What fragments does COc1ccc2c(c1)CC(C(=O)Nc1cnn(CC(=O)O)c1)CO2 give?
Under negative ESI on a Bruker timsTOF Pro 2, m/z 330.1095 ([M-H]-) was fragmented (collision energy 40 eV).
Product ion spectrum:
peak_mz,RelativeIntensity
121.0288,0.45
134.0373,0.19
148.0528,0.63
161.0248,0.16
162.0323,1.00
173.0484,0.13
175.0402,0.24
177.0559,0.22
186.0558,0.06
191.0594,0.07
237.0664,0.18
253.0627,0.08
CCS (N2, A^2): 172.8
